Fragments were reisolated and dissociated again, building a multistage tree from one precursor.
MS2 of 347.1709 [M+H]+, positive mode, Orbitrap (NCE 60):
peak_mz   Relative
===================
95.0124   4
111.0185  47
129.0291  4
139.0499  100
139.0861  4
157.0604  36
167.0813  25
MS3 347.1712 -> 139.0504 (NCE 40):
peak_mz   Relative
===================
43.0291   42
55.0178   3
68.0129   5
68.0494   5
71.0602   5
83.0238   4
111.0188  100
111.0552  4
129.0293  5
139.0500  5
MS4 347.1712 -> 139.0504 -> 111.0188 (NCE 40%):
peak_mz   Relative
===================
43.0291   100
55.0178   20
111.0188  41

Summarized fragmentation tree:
C17H23N4O4+ -(C11H16N2O2)-> C6H7N2O2+ -(C2H4)-> C4H3N2O2+
{"formula": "C17H22N4O4", "smiles": "CCOc1nn(CC)cc1C(=O)N1CCN(C(=O)c2ccco2)CC1"}
